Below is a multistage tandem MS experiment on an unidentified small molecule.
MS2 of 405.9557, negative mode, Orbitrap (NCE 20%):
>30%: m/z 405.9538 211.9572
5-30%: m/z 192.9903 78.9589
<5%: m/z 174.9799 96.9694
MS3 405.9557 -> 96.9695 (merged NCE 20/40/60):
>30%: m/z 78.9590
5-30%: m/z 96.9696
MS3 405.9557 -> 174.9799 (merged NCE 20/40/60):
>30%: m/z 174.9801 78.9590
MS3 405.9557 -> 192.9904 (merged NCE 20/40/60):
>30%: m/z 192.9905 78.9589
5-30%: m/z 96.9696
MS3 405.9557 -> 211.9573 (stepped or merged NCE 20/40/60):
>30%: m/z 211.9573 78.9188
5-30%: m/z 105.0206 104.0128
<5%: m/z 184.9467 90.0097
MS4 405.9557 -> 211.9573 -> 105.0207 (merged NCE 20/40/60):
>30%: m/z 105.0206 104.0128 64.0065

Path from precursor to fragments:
C10H10BrN5O6P- -(C10H8BrN5O2)-> H2O4P-
C10H10BrN5O6P- -(C5H6BrN5O)-> C5H4O5P-
C10H10BrN5O6P- -(C5H4BrN5)-> C5H6O6P-
C10H10BrN5O6P- -(C5H7O6P)-> C5H3BrN5-
Which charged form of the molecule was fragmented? [M-H]-
Molecular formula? C10H11BrN5O6P
Which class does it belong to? Purine nucleotides / Cyclic purine nucleotides
What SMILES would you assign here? Nc1ncnc2c1nc(Br)n2C1OC2COP(=O)(O)OC2C1O
Molecule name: 8-Br-cAMP
